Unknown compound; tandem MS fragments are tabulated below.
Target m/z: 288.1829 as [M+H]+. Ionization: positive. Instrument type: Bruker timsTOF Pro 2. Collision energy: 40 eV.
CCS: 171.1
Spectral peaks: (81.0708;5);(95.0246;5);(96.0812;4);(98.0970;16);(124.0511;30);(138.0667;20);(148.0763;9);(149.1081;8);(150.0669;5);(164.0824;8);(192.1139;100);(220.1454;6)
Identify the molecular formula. C15H21N5O. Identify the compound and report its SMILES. CCOc1cc(N2CCC(Cn3cccn3)CC2)ncn1.
